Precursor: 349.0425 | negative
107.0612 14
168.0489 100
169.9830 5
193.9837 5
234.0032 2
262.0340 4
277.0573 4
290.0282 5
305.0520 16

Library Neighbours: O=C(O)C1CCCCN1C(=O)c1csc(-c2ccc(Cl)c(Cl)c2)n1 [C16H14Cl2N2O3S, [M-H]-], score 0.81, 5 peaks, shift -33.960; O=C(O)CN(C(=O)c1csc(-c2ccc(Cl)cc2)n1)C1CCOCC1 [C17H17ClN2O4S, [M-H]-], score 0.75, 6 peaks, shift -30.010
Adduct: [M-H]-
Candidate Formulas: C13H10N4O8 (-0.2 ppm), C10H18F3N2O2PS2 (-0.5 ppm), C16H15ClN2O3S (+1.7 ppm), C10H15Cl2F3N4O2 (-7.5 ppm), C12H16F5O2PS (-8.9 ppm); 137 CHNOPSFCl formulas within 10 ppm
Formula: C16H15ClN2O3S
Neutral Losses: CO2 (carbon dioxide) to 305.0520
Smiles: CC1(C(=O)O)CCCN1C(=O)c1csc(-c2ccc(Cl)cc2)n1
Instrument: Bruker timsTOF Pro 2
Collision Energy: 40 eV
Ccs: 184.3
